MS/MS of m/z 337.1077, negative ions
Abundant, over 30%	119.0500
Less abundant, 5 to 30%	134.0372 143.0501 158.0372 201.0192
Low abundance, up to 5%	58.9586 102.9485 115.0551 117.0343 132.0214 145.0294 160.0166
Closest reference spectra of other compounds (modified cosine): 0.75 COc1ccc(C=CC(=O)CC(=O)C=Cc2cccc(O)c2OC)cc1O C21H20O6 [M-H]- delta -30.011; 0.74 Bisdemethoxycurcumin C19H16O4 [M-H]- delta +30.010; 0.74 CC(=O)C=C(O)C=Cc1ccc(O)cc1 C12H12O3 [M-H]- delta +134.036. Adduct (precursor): [M-H]-. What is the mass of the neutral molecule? 338.1154. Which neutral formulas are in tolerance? C20H18O5 (-1.3 ppm), C10H22ClF3N4OS (-1.5 ppm), C11H17F3N6OS (+3.9 ppm), C13H23FN2O3S2 (+4.6 ppm), C13H15F5N4O (-4.8 ppm); 39 CHNOPSFCl formulas within 5 ppm. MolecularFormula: C20H18O5. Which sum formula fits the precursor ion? C20H17O5-. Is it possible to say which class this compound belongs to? Phenylpropanoids and polyketides > Diarylheptanoids > Linear diarylheptanoids. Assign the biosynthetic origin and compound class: Shikimates and Phenylpropanoids > Diarylheptanoids > Linear diarylheptanoids. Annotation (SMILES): COc1cc(C=CC(=O)CC(=O)C=Cc2ccc(O)cc2)ccc1O. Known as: Demethoxycurcumin. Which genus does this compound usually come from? Curcuma. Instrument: Orbitrap ID-X. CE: NCE 60.
